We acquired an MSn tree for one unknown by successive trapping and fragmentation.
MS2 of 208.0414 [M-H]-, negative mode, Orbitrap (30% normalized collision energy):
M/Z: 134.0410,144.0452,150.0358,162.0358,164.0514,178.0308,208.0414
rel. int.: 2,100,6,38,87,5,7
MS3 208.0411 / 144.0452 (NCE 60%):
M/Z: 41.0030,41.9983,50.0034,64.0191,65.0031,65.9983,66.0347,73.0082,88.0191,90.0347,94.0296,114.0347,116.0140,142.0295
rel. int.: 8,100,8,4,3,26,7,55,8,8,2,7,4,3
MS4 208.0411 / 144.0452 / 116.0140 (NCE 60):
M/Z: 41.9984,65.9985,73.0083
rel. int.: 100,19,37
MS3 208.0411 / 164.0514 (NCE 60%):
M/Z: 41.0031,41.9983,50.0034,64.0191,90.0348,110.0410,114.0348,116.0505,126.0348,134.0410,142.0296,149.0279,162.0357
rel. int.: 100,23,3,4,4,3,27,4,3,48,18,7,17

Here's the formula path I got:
C10H7FNO3-, minus CHFO2 gives C9H6NO-, minus C2H4 gives C7H2NO-
C10H7FNO3-, minus CO2 gives C9H7FNO-
Q: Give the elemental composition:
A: C10H8FNO3
Q: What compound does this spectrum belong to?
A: 7-fluoro-2-oxo-1,2,3,4-tetrahydroquinoline-6-carboxylic acid
Q: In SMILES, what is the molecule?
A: O=C1CCc2cc(C(=O)O)c(F)cc2N1
